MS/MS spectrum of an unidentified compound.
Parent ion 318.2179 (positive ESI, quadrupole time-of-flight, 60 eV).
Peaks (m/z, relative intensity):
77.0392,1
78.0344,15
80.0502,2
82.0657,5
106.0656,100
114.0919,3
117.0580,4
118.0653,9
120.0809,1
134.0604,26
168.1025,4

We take [M+H]+, so the intact neutral weighs 318.2179 - 1.0073 = 317.2106 Da.
How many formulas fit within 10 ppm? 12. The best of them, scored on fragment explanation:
C18H27N3O2 +0.9 ppm, 100%
C11H27N9S -1.2 ppm, 76%
C11H24FN9O +5.8 ppm, 77%
C16H26F3N3 +8.6 ppm, 73%
C14H23N9 +9.4 ppm, 81%
m/z 168.1025 unexplained by C14H23N9; explained by C18H27N3O2 as C9H14NO2+.
Of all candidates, C18H27N3O2 explains the product ions best (+0.9 ppm, RDBE 7).
Fragment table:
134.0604 C8H8NO+, loss of C10H20N2O
118.0653 C8H8N+, loss of C10H20N2O2
106.0656 C7H8N+, loss of C11H20N2O2
82.0657 C5H8N+, loss of C13H20N2O2
78.0344 C5H4N+, loss of C13H24N2O2
Candidate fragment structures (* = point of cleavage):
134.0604 *C(=O)CCc1ccccn1
106.0656 *CCc1ccccn1
82.0657 *CN1CCCC1
78.0344 *c1ccccn1
Assigned: 1-[(2S,4S)-4-methoxy-2-[(pyrrolidin-1-yl)methyl]pyrrolidin-1-yl]-3-(pyridin-2-yl)propan-1-one / C18H27N3O2 / COC1CC(CN2CCCC2)N(C(=O)CCc2ccccn2)C1
